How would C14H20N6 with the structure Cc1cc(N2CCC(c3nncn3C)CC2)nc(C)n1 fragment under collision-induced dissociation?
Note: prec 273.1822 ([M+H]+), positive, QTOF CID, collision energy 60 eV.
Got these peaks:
m=80.050 i=18 "C5H6N+"
m=82.053 i=16
m=84.056 i=19 "C3H6N3+"
m=107.061 i=45 "C6H7N2+"
m=108.066 i=65
m=109.076 i=24 "C6H9N2+"
m=110.072 i=22 "C5H8N3+"
m=121.064 i=18 "C6H7N3+"
m=122.072 i=63 "C6H8N3+"
m=123.079 i=24 "C6H9N3+"
m=124.088 i=74 "C6H10N3+"
m=134.072 i=97 "C7H8N3+"
m=136.088 i=83 "C7H10N3+"
m=148.088 i=39 "C8H10N3+"
m=150.103 i=100 "C8H12N3+"
m=188.119 i=21 "C11H14N3+"
Collision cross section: 161.7
